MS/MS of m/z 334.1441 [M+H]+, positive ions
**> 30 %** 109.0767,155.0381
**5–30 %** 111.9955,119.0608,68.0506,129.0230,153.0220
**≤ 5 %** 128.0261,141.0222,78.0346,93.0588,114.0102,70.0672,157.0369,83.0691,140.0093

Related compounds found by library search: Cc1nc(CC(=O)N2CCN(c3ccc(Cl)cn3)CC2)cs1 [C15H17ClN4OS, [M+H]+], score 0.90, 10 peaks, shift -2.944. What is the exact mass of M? 333.1356. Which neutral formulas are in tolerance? C13H20F5NO3 (+1.5 ppm), C16H22F3NOS (-1.8 ppm), C16H20ClN5O (+3.6 ppm), C19H18F3NO (+8.3 ppm), C10H19N7O6 (-8.6 ppm); 55 CHNOPSFCl formulas within 10 ppm. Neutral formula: C16H20ClN5O. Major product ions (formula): 155.0381 C7H8ClN2+; 119.0608 C7H7N2+; 111.9955 C5H3ClN+; 109.0767 C6H9N2+; 68.0506 C4H6N+. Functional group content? amide, pyridine, piperazine, pyrazole, aryl chloride. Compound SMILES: Cc1n[nH]c(C)c1CC(=O)N1CCN(c2ncccc2Cl)CC1. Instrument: Bruker timsTOF Pro 2. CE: 60 eV. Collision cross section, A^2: 185.9.
